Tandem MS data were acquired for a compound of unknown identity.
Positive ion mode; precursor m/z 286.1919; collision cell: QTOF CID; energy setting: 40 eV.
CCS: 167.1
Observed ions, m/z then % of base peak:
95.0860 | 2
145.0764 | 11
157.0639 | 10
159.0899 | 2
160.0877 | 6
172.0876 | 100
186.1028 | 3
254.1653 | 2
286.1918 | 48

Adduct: [M+H]+
Fragments: 172.0876 C10H10N3+; 160.0877 C9H10N3+; 145.0764 C9H9N2+
Formula: C17H23N3O
Rdbe: 8
Smiles: COC1CCN(c2ncnc3c(C)cccc23)CC1(C)C
